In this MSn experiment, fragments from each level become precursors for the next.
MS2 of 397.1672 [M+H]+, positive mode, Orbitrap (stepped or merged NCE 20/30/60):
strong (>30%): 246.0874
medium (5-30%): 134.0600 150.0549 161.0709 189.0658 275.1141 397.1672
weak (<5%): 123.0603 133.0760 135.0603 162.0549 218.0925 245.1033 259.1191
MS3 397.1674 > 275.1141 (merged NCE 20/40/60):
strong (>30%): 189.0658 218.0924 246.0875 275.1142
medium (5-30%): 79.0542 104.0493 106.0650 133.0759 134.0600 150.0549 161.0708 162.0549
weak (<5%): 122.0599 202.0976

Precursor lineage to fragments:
C21H22FN4O3+ -(C8H7F)-> C13H15N4O3+
1. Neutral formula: C21H21FN4O3
2. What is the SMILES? C(=O)(c1cnc2c(c1CC)c(=O)n(C)c(=O)n2C)N1CCC1c1cccc(F)c1
